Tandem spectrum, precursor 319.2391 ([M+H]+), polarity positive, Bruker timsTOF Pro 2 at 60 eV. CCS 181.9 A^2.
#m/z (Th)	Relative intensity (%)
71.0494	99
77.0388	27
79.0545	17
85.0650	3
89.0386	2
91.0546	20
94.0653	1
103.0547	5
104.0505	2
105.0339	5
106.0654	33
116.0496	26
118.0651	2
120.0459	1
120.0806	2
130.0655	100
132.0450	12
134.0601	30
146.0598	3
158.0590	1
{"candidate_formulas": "C17H35O3P (-1.8 ppm), C18H35ClO2 (-2.3 ppm), C19H30N2O2 (+3.4 ppm), C16H34N2O2S (-7.2 ppm); 10 CHNOPSFCl formulas within 10 ppm", "formula": "C19H30N2O2", "fragments": "134.0601 C8H8NO+, 130.0655 C9H8N+, 106.0654 C7H8N+, 77.0388 C6H5+, 71.0494 C4H7O+", "diagnostic_ions": "105.0339 = benzoyl, 77.0388 = phenyl", "smiles": "CCCN(C(=O)c1ccccc1NCCC1CCCO1)C(C)C"}
